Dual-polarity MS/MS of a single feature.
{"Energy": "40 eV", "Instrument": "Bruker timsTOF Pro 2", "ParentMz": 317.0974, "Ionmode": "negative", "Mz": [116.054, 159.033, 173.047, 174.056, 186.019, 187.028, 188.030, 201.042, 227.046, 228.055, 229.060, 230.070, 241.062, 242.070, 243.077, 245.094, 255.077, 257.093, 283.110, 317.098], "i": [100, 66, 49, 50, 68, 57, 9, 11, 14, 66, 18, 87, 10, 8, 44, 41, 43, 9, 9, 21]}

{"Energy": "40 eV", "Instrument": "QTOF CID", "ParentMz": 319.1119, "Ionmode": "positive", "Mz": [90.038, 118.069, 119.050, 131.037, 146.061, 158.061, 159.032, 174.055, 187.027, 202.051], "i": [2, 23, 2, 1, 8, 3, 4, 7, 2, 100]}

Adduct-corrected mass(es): 318.1047 from 317.0974 as [M-H]-, 318.1046 from 319.1119 as [M+H]+.
Molecular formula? C16H18N2O3S. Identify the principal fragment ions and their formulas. from the [M+H]+ precursor, 202.051 C11H8NO3+, 174.055 C10H8NO2+, 159.032 C9H5NO2+, 146.061 C9H8NO+, 118.069 C5H12NS+. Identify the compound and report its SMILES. COc1ccc2c(O)c(C(=O)N3CCCSCC3)cnc2c1.
